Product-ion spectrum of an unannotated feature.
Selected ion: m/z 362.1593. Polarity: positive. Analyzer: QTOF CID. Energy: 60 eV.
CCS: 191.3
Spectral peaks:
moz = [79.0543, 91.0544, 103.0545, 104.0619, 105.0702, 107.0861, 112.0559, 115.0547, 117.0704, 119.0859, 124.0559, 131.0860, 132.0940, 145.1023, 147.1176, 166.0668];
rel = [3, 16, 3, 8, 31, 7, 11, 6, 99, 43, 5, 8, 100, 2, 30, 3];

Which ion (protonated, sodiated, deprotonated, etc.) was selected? [M+H]+. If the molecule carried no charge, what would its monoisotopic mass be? 361.1512. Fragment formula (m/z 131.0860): C10H11+. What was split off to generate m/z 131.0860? C10H14FNO2S. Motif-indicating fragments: 91.0544 = benzyl/tropylium. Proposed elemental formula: C20H24FNO2S. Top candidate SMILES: CC(C)(C)c1ccc(CS(=O)CCC(=O)Nc2ccc(F)cc2)cc1.
